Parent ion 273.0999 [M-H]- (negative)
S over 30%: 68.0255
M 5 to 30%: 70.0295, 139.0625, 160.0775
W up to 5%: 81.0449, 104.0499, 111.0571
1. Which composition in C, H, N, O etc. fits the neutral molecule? C13H14N4O3
2. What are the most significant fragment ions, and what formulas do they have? 160.0775 C10H10NO-; 139.0625 C5H7N4O-; 81.0449 C4H5N2-; 70.0295 C3H4NO-; 68.0255 C2H2N3-
3. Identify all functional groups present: carboxylic acid; amide; benzene ring
4. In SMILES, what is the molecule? O=C(CCn1ccnn1)NCc1cccc(C(=O)O)c1
5. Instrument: Bruker timsTOF Pro 2
6. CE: 40 eV
7. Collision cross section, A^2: 161.4
